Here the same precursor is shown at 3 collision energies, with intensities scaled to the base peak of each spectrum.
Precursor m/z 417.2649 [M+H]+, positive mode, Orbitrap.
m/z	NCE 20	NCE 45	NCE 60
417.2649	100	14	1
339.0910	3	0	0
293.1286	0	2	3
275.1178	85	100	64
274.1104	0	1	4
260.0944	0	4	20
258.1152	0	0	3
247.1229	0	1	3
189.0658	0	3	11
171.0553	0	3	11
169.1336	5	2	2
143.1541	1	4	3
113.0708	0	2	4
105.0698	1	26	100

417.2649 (C26H33N4O+) is most intense at low collision energy but is overtaken by 105.0698 (C8H9+) at high collision energy.
Main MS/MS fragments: 275.1178 C18H15N2O+; 260.0944 C17H12N2O+; 171.0553 C10H7N2O+; 105.0698 C8H9+. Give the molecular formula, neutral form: C26H32N4O. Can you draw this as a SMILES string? n1ccc(-c2cc(C(=O)N3CCN(CC(C)C)CC3)n(Cc3ccccc3C)c2)cc1. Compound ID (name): 1-{1-[(2-METHYLPHENYL)METHYL]-4-(PYRIDIN-4-YL)-1H-PYRROLE-2-CARBONYL}-4-(2-METHYLPROPYL)PIPERAZINE.
